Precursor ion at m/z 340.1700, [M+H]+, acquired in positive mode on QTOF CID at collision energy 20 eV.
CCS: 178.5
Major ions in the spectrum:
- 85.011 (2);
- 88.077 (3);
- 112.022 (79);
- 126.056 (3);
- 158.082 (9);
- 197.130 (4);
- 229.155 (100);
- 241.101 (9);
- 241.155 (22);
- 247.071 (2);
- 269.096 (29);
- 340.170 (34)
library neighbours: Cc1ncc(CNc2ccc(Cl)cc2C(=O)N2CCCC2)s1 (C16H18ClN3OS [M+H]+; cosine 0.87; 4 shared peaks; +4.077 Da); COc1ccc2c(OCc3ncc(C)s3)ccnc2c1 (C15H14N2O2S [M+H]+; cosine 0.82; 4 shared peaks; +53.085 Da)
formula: C16H25N3O3S
fragments: 269.096 C12H17N2O3S+, 229.155 C11H21N2O3+, 112.022 C5H6NS+
groups: amide, lactam, methoxy, thiazole
smiles: CCCN1CC(C(=O)N(CCOC)Cc2scnc2C)CC1=O
